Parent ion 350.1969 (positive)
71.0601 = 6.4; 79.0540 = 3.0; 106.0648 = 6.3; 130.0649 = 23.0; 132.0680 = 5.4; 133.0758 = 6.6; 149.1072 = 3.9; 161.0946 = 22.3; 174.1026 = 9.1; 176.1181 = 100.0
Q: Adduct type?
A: [M+H]+
Q: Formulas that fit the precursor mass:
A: C20H23N5O (-1.8 ppm), C14H28ClF4N3 (-3.3 ppm), C13H28N5O4P (+5.0 ppm); 14 CHNOPSFCl formulas within 5 ppm
Q: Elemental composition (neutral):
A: C20H23N5O
Q: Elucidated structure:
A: CN(C)c1ncc2c(n1)CCC(NC(=O)Cn1ccc3ccccc31)C2
Q: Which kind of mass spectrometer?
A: Orbitrap ID-X
Q: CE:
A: 60% (normalized)
